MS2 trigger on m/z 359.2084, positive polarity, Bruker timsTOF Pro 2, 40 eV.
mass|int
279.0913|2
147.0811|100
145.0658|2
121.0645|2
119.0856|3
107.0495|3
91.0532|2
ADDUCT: [M+H]+
NEUTRAL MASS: 358.2005
PRECURSOR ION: C19H27N4O3+
FRAGMENTS: 147.0811 C10H11O+; 119.0856 C9H11+
DIAGNOSTIC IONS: 91.0532 = benzyl/tropylium
FORMULA: C19H26N4O3
RDBE: 9
GROUPS: amide, phenol, tertiary amine, benzene ring
SMILES: CN(C)Cc1nc(C(C)(C)NC(=O)C2CCCc3c(O)cccc32)no1
